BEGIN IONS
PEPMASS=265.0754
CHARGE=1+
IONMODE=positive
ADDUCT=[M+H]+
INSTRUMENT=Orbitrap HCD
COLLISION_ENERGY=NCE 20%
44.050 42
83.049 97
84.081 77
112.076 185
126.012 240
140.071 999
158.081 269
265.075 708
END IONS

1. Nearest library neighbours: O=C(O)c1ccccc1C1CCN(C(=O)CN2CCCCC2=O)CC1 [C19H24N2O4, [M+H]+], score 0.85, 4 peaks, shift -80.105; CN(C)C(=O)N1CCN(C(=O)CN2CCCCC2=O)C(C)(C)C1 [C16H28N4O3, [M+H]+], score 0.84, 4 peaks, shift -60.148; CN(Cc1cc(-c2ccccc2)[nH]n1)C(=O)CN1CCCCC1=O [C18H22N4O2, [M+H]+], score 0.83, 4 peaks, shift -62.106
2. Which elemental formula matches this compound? C11H12N4O2S
3. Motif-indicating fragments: 84.081 = tetrahydropyridinium (piperidine type)
4. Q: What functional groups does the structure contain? lactam
5. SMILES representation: CN1CCCC(c2nc(-c3ccsn3)no2)C1=O
